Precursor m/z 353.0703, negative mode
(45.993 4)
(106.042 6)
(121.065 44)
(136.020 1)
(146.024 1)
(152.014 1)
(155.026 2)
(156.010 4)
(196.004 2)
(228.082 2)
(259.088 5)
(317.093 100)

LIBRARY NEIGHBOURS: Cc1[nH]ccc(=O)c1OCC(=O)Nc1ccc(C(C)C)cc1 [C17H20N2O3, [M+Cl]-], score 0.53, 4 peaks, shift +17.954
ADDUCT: [M+Cl]-
NEUTRAL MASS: 318.1016
FORMULA: C16H15FN2O4
FRAGMENTS: 259.088 C14H12FN2O2-, 121.065 C8H9O-, 45.993 NO2-
SMILES: CCc1ccc(OCC(=O)Nc2ccc(F)c([N+](=O)[O-])c2)cc1
INSTRUMENT: Orbitrap ID-X
COLLISION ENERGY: merged NCE 15/20/60
